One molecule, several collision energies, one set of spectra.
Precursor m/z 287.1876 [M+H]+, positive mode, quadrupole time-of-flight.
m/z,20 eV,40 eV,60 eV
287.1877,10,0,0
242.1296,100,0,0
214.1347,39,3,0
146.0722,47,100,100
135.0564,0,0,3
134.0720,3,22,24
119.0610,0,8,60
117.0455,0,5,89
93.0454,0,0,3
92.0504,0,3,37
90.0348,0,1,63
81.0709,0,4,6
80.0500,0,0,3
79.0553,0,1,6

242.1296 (C14H16N3O+) dominates at low energy and 146.0722 (C8H8N3+) at high energy.
Q: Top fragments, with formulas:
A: 242.1296 C14H16N3O+; 214.1347 C13H16N3+; 146.0722 C8H8N3+; 134.0720 C7H8N3+; 119.0610 C7H7N2+; 117.0455 C7H5N2+; 92.0504 C6H6N+; 90.0348 C6H4N+
Q: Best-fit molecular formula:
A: C16H22N4O
Q: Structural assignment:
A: Cc1ccc(C#N)c(NCC2(C(=O)N(C)C)CCCC2)n1
